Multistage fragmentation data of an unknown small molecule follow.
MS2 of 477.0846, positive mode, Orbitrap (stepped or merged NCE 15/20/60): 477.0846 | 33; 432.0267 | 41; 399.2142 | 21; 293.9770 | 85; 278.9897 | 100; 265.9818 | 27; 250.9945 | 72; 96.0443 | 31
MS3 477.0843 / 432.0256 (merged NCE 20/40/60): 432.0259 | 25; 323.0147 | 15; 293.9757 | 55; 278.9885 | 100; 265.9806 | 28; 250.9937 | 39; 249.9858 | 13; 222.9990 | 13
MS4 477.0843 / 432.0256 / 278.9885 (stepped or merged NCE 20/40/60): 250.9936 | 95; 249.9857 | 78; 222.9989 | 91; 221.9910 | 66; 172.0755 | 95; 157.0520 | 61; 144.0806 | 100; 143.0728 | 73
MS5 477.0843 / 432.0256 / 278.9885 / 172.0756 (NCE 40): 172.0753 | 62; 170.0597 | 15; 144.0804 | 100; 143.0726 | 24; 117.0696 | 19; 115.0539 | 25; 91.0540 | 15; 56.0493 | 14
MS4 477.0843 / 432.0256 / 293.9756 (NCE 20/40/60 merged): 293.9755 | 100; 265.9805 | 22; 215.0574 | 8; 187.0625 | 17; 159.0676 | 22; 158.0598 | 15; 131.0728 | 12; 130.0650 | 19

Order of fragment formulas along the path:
C22H26BrN2O3S+, minus C2H7N gives C20H19BrNO3S+, minus C8H10S gives C12H9BrNO3+
Precursor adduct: [M+H]+. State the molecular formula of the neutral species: C22H25BrN2O3S. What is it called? Arbidol. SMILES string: CCOC(=O)c1c(CSc2ccccc2)n(C)c2cc(Br)c(O)c(CN(C)C)c12.
